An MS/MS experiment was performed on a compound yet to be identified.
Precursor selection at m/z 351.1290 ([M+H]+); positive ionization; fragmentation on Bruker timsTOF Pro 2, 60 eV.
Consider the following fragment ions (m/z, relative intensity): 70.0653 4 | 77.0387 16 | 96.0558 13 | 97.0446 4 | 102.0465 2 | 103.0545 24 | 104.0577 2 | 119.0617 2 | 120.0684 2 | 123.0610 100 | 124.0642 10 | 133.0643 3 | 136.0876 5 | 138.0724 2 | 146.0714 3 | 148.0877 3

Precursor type [M+H]+; M(neutral) = 351.1290 - 1.0073 = 350.1217 Da.
formula_candidates=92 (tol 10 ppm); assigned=C16H19FN4O2S; error=+1.3 ppm; rdbe=9
Taking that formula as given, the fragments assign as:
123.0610 C8H8F+, loss of C8H12N4O2S
103.0545 C8H7+, loss of C8H13FN4O2S
97.0446 C6H6F+, loss of C10H14N4O2S
96.0558 C4H6N3+, loss of C12H14FNO2S
77.0387 C6H5+, loss of C10H15FN4O2S; phenyl
70.0653 C4H8N+, loss of C12H12FN3O2S; pyrrolinium (proline/pyrrolidine immonium)
Pieces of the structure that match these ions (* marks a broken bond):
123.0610 *Cc1ccc(C)cc1F
103.0545 *Cc1ccc(C)cc1*
97.0446 *c1ccc(*)c(F)c1
96.0558 *Nc1ccc(*)nn1
This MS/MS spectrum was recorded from Cc1ccc(CS(=O)(=O)Nc2ccc(C3CCCN3)nn2)c(F)c1, which has the formula C16H19FN4O2S.
